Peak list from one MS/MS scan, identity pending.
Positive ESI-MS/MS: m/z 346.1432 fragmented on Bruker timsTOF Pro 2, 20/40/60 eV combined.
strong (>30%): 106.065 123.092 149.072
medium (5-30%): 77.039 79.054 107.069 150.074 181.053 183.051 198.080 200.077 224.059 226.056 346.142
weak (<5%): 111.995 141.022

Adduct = [M+H]+
Formula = C17H20ClN5O
Smiles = Cc1cccnc1CNC(=O)NC1CCN(c2ncccc2Cl)C1
